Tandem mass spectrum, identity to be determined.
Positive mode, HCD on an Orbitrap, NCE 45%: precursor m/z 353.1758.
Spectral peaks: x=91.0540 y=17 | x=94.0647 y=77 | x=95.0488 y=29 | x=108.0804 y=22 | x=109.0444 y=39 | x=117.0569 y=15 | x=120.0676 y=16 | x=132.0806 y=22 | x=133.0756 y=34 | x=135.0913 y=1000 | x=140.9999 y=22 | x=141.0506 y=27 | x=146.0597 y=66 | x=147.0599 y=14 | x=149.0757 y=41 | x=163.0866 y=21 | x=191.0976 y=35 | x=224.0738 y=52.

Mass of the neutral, [M+H]+ basis: 353.1758 - 1.0073 = 352.1685 Da
Neutral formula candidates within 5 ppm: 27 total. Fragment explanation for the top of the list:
C13H18F2N10 +0.4 ppm, 91%
C15H24N6O2S +1.1 ppm, 92%
C20H21FN4O -4.0 ppm, 97%
Peak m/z 149.0757 is consistent with C10H10F+, a subformula of C20H21FN4O but not of C15H24N6O2S.
Selected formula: C20H21FN4O (error -4.0 ppm, RDBE 12).
The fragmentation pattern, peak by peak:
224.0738 C14H9FN2+, loss of C6H13N2O
191.0976 C11H12FN2+, loss of C9H10N2O
149.0757 C10H10F+, loss of C10H12N4O
146.0597 C9H8NO+, loss of C11H14FN3
135.0913 C8H11N2+, loss of C12H11FN2O
109.0444 C7H6F+, loss of C13H16N4O; fluorobenzyl
94.0647 C6H8N+, loss of C14H14FN3O
Each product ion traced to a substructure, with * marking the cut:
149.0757 *C1(c2cc(F)ccc2C)CC1
135.0913 *C1CCc2cnn(C)c2C1
109.0444 *c1cc(F)ccc1C
Record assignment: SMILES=Cc1ccc(F)cc1C1(c2noc(C3CCc4cnn(C)c4C3)n2)CC1; formula=C20H21FN4O
